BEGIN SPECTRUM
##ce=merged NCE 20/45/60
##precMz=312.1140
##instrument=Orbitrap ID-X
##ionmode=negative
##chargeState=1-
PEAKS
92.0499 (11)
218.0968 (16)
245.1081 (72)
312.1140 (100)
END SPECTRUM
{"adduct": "[M-H]-", "precursor_ion": "C20H14N3O-", "formula": "C20H15N3O", "rdbe": "15", "smiles": "N#CCC(=O)c1nn(-c2ccccc2)c2c1CCc1ccccc1-2", "name": "3-oxo-3-(1-phenyl-4,5-dihydro-1H-benzo[g]indazol-3-yl)propanenitrile"}
